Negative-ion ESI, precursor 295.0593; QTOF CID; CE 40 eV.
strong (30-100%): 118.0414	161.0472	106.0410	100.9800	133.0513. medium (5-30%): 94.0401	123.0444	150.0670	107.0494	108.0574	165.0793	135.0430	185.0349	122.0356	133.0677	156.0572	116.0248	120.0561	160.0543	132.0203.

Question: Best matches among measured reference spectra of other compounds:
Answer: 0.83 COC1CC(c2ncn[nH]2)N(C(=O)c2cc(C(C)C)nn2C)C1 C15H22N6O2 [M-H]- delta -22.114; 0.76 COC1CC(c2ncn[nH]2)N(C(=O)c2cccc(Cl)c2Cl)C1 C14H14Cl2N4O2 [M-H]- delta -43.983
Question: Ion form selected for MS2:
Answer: [M-H]-
Question: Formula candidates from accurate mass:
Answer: C11H17ClO7 (+1.0 ppm), C12H12F4O4 (-2.0 ppm), C12H13ClN4O3 (-3.5 ppm), C15H17ClO2S (+9.5 ppm); 61 CHNOPSFCl formulas within 10 ppm
Question: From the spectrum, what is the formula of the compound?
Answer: C12H13ClN4O3
Question: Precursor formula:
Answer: C12H12ClN4O3-
Question: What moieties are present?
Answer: amide; methoxy; pyrrolidine; furan; aryl chloride
Question: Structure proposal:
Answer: COC1CC(c2ncn[nH]2)N(C(=O)c2ccoc2Cl)C1
